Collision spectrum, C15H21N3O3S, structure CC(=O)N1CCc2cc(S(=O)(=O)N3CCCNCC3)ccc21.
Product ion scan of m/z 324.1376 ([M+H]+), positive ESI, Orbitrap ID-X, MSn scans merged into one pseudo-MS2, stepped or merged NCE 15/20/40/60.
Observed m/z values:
big peaks [over 30%]	324.137 [C15H22N3O3S+] / 134.060 [C8H8NO+] / 160.076 [C10H10NO+] / 118.065 [C8H8N+]
mid-size peaks [5 to 30%]	162.091 [C10H12NO+] / 120.081 [C8H10N+] / 99.091 [C5H11N2+] / 224.038 [C10H10NO3S+] / 70.065 [C4H8N+]
small peaks [up to 5%]	91.054 [C7H7+] / 163.053 [C5H11N2O2S+] / 44.049 [C2H6N+] / 136.075 / 119.073 [C8H9N+] / 56.049 [C3H6N+] / 68.049 [C4H6N+]
